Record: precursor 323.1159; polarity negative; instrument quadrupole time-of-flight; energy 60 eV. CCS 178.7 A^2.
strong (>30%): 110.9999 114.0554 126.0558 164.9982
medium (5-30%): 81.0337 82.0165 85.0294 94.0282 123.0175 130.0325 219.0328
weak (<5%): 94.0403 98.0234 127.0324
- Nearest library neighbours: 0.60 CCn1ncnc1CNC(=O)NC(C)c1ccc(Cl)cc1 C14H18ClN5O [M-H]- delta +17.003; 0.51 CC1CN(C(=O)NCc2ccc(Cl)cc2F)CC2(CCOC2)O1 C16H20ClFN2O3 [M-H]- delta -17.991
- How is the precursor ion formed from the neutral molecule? [M-H]-
- What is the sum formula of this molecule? C16H21ClN2O3
- Assign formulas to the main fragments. 219.0328 C11H8ClN2O-, 164.9982 C8H4ClNO-, 126.0558 C6H8NO2-, 114.0554 C5H8NO2-, 110.9999 C6H4Cl-
- Substructure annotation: carboxylic acid, amide, tertiary amine, benzene ring, pyrrolidine, aryl chloride
- Give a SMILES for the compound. CCC(NC(=O)CN1CCCC1C(=O)O)c1ccc(Cl)cc1
